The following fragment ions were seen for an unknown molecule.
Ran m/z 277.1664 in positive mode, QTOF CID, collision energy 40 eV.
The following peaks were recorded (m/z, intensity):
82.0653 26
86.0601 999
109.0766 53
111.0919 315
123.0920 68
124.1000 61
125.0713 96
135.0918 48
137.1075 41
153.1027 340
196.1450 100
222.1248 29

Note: [M+H]+ assumed; M = 277.1664 - 1.0073 = 276.1591 Da.
The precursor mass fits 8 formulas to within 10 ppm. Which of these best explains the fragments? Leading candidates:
C14H20N4O2 +1.8 ppm, 100%
C11H21FN4O3 -2.3 ppm, 96%
C12H25N2O3P -4.2 ppm, 98%
C13H25ClN2O2 -4.8 ppm, 70%
C9H21ClN8 +4.9 ppm, 32%
Most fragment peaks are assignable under C14H20N4O2, so it is kept (+1.8 ppm, RDBE 7).
Major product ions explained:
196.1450 C10H18N3O+, loss of C4H3NO
153.1027 C8H13N2O+, loss of C6H8N2O
125.0713 C6H9N2O+, loss of C8H12N2O
111.0919 C6H11N2+, loss of C8H10N2O2
86.0601 C4H8NO+, loss of C10H13N3O
Possible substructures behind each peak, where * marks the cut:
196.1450 *N1CCOCC1c1c(C)nn(C)c1C
153.1027 *OCC(*)c1c(C)nn(C)c1C
125.0713 *CCN(*)C(=O)NCC#C
111.0919 *c1c(C)nn(C)c1C
Structure: C#CCNC(=O)N1CCOCC1c1c(C)nn(C)c1C (C14H20N4O2).
